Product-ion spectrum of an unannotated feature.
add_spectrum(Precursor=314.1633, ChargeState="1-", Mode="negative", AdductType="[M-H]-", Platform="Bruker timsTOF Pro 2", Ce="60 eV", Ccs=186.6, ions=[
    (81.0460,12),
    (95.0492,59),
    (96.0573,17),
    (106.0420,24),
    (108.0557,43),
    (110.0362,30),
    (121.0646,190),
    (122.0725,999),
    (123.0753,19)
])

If [M-H]- is correct, the neutral compound is 314.1633 + 1.0073 = 315.1706 Da.
Accurate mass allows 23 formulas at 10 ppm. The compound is C16H21N5O2 (+3.3 ppm, 9 rings plus double bonds).
Major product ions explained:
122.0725 C6H8N3-, loss of C10H12N2O2
108.0557 C5H6N3-, loss of C11H14N2O2
These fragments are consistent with 1-cyclopropyl-N-{[(2R,5S)-5-(3-methyl-1H-1,2,4-triazol-5-yl)oxolan-2-yl]methyl}-1H-pyrrole-2-carboxamide, C16H21N5O2 (Cc1n[nH]c(C2CCC(CNC(=O)c3cccn3C3CC3)O2)n1).
